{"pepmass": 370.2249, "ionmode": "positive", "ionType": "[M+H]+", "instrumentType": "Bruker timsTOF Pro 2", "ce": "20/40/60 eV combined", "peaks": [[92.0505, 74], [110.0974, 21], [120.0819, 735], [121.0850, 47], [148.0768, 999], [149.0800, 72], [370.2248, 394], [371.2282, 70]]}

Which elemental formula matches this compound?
C20H27N5O2
Please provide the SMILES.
CCn1c(C2C(C3CC3)CCN2C(=O)CCCc2ccccn2)n[nH]c1=O
